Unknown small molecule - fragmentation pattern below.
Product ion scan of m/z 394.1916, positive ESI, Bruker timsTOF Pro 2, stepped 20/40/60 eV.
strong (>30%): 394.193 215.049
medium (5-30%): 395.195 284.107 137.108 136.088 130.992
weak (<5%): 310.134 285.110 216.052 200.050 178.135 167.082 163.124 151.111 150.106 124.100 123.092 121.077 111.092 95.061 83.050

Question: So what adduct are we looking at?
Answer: [M+H]+
Question: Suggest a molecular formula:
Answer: C18H27N5O3S
Question: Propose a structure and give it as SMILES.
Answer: Cc1nn(C)c(C)c1C1CCCN1S(=O)(=O)c1cnn(C2CCOCC2)c1
